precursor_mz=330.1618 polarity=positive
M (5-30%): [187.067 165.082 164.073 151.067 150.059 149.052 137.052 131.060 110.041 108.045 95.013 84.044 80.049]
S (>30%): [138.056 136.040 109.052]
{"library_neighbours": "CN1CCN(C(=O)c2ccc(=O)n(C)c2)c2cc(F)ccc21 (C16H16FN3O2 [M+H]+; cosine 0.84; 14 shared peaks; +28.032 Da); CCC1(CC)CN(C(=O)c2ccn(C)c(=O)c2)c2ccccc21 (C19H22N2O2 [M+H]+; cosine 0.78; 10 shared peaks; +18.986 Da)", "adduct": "[M+H]+", "formula": "C18H20FN3O2", "groups": "amide, aniline nitrogen, benzene ring, pyridine, aryl fluoride", "smiles": "CCCN1CCN(C(=O)c2ccc(=O)n(C)c2)c2cc(F)ccc21", "name": "5-(7-fluoro-4-propyl-1,2,3,4-tetrahydroquinoxaline-1-carbonyl)-1-methyl-1,2-dihydropyridin-2-one", "instrument": "Bruker timsTOF Pro 2", "collision_energy": "60 eV", "ccs": "179.7"}
